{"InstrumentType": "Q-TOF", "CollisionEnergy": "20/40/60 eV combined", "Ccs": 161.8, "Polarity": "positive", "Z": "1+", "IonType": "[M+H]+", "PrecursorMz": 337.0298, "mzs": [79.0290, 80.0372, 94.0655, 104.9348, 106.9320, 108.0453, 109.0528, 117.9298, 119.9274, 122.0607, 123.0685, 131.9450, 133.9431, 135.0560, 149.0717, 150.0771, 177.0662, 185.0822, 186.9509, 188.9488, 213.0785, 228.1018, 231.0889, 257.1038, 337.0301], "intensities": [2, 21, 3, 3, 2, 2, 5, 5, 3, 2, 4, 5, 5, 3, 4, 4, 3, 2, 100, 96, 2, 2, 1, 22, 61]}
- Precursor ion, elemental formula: C13H14BrN4O2+
- Ion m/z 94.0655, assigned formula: C6H8N+
- Which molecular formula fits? C13H13BrN4O2
- How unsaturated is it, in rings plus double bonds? 9
- Present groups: amide, pyridine, pyrazole, aryl bromide
- Inferred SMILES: Cc1cnc2c(c1)N(C(=O)c1c(Br)cnn1C)CCO2
